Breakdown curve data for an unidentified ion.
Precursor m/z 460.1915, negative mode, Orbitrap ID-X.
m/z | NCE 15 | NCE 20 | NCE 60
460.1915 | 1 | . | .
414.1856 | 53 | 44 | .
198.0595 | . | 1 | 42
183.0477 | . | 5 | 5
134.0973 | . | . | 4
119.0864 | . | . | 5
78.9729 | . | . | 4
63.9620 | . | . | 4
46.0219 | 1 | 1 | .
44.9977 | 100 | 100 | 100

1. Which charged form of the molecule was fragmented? [M+HCOO]-
2. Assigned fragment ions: 414.1856 C22H28N3O3S-; 198.0595 C9H12NO2S-
3. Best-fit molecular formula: C22H29N3O3S
4. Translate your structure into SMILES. Cc1cc(C)c(S(=O)(=O)N2CCC(C(=O)NCc3ccc(C)nc3)CC2)c(C)c1
